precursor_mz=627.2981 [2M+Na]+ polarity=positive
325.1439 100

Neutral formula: C16H19FN4O. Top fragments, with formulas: 325.1439 C16H19FN4NaO+. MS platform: Bruker timsTOF Pro 2. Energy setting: 60 eV. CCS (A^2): 267.7.
